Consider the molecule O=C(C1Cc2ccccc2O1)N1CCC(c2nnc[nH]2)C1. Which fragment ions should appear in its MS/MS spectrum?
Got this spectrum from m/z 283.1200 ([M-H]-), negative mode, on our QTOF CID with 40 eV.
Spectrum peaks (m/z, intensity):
94.042 [0.38]
108.057 [0.16]
117.034 [0.06]
119.050 [0.03]
135.068 [0.05]
137.083 [1.00]
